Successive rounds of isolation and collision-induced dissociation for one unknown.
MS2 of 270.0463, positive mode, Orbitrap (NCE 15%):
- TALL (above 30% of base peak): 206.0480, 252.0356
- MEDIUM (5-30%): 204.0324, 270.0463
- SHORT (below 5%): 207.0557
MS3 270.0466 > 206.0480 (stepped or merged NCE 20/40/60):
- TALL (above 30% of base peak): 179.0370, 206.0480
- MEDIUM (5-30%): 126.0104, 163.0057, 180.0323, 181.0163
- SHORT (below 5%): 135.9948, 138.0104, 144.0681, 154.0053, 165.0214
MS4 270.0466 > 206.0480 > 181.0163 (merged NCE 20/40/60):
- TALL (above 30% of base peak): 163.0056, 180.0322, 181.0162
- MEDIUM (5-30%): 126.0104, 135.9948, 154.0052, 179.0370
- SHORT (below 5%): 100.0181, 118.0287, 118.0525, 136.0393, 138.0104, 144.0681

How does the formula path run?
C11H13ClN3OS+ -(CH4OS)-> C10H9ClN3+
{"adduct": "[M+H]+", "formula": "C11H12ClN3OS", "smiles": "C[S+]([O-])CCNc1ccc2cc(Cl)cnc2n1"}
